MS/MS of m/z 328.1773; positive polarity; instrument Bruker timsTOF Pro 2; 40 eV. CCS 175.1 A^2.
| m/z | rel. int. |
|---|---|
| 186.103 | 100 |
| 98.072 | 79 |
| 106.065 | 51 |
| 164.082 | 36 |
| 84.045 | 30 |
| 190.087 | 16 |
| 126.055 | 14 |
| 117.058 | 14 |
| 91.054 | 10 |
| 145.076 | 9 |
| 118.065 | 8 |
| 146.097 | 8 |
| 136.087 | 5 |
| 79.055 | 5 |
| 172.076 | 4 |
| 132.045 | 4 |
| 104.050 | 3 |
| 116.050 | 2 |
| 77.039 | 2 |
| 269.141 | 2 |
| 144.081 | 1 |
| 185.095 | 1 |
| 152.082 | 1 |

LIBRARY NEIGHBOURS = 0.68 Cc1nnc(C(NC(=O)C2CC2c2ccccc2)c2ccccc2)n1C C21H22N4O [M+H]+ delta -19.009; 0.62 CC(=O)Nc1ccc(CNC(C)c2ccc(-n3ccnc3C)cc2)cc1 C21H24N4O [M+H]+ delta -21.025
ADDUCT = [M+H]+
NEUTRAL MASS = 327.1695
FORMULA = C17H21N5O2
DIAGNOSTIC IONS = 91.054 = benzyl/tropylium
RDBE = 10
NAME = 1-acetyl-N-[(4,5-dimethyl-4H-1,2,4-triazol-3-yl)(phenyl)methyl]azetidine-3-carboxamide
SMILES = CC(=O)N1CC(C(=O)NC(c2ccccc2)c2nnc(C)n2C)C1
